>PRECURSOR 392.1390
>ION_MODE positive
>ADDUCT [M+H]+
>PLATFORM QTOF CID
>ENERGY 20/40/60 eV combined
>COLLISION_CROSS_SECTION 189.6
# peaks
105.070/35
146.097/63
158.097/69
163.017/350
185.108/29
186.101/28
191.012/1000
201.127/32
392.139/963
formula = C20H17F4N3O
smiles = Cc1ccc(C)c(-n2ncc(NC(=O)c3ccc(F)cc3C(F)(F)F)c2C)c1
